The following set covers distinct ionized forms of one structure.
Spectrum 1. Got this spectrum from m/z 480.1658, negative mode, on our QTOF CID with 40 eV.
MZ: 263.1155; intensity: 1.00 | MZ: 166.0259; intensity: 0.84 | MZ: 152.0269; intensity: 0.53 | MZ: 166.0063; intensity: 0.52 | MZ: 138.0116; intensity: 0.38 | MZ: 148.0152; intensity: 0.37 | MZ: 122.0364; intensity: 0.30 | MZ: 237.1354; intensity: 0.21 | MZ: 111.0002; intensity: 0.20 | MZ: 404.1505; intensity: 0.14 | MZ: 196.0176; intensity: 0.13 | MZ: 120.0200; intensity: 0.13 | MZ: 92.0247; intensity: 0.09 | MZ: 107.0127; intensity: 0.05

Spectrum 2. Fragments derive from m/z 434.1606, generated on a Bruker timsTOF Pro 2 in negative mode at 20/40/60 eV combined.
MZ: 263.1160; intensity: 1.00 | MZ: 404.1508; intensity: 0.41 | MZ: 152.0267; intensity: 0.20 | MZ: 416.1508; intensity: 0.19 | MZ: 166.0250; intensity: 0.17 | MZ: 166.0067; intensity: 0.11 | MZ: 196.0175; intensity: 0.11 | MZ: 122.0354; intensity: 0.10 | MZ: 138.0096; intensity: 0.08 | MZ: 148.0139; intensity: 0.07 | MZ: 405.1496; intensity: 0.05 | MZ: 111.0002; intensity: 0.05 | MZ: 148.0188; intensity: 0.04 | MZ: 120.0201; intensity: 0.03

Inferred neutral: 435.1676 from 480.1658 as [M+HCOO]-, 435.1679 from 434.1606 as [M-H]-
{"formula": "C20H26ClN5O4", "fragments": "from the [M-H]- precursor, 416.1508 C20H23ClN5O3-; 404.1508 C19H23ClN5O3-; 196.0175 C9H7ClNO2-; 166.0067 C8H5ClNO-; 152.0267 C8H7ClN-", "smiles": "c1c(NC(=O)NC(CO)c2ccc(Cl)cc2)cnn1CC(=O)N1CC(C)OC(C)C1"}
